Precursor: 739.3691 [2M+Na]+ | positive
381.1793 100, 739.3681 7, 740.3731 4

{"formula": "C20H26N2O4", "rdbe": "9", "instrument": "Bruker timsTOF Pro 2", "collision_energy": "20 eV", "ccs": "271.5"}
